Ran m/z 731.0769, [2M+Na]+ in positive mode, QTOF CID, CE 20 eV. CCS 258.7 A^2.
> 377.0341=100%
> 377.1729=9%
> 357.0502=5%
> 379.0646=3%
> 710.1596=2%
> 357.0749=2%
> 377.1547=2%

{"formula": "C15H15ClN2O4S"}
